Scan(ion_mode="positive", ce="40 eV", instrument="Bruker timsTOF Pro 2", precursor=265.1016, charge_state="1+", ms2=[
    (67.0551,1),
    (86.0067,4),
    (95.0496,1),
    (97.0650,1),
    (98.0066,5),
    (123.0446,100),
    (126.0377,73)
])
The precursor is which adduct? [M+H]+
So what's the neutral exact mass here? 264.0932
Proposed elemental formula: C13H16N2O2S
What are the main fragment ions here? 126.0377 C6H8NS+; 123.0446 C7H7O2+; 86.0067 C3H4NS+
Identified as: 2,4-dimethyl-N-[2-(1,3-thiazol-2-yl)propan-2-yl]furan-3-carboxamide
Structure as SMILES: Cc1coc(C)c1C(=O)NC(C)(C)c1nccs1
